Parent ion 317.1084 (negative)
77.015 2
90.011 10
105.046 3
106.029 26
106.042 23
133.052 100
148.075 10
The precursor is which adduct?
[M-H]-
Exact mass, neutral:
318.1150
Which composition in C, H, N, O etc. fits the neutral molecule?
C15H18N4O2S
Main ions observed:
133.052 C6H5N4-; 90.011 C4N3-
Annotated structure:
C(#N)c1cn(C(C)C)nc1NS(=O)(=O)Cc1ccccc1C
Which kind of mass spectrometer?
Bruker timsTOF Pro 2
CE:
40 eV
CCS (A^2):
177.2
